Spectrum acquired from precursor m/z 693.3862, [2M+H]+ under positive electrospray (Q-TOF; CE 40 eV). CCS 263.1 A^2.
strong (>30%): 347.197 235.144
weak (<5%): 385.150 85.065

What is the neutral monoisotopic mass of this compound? 346.1893. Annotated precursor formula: C38H53N4O8+. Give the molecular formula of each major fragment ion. 347.197 C19H27N2O4+; 235.144 C13H19N2O2+. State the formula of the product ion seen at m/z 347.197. C19H27N2O4+. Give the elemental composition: C19H26N2O4. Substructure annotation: amide, benzene ring. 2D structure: c1c(NC(=O)C2CCOCC2)ccc2c1N(C(=O)C(C)(C)C)CCO2. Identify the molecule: N-[4-(2,2-dimethylpropanoyl)-3,4-dihydro-2H-1,4-benzoxazin-6-yl]oxane-4-carboxamide.
